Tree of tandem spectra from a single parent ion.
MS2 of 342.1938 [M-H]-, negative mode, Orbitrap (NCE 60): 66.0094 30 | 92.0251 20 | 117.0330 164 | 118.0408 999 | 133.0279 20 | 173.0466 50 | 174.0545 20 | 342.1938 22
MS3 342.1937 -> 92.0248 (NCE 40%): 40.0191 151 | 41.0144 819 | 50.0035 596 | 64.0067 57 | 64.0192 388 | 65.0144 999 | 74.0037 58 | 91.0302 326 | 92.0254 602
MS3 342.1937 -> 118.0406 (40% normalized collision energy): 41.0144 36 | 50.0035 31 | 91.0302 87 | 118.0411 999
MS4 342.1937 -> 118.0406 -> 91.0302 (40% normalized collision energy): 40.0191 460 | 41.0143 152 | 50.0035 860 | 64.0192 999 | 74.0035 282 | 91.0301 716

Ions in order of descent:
C18H24N5O2- -(C12H20N2O2)-> C6H4N3- -(CHN)-> C5H3N2-
Give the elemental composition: C18H25N5O2
Connectivity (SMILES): O=C(NCC1(N2CCCCC2)CCOCC1)c1ccc2[nH]cnc2n1
